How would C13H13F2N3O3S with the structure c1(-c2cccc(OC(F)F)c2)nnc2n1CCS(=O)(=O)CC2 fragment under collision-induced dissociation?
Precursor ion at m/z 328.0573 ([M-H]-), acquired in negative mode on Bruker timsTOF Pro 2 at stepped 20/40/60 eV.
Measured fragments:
63.964 9 O2S-
64.971 3 HO2S-
90.987 27 C2H3O2S-
140.050 5
168.056 6 C10H6N3-
216.059 11
236.065 48 C11H8F2N3O-
238.080 4 C11H10F2N3O-
264.096 3 C13H12F2N3O-
302.041 4 C11H10F2N3O3S-
328.058 100 C13H12F2N3O3S-
CCS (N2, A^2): 171.4
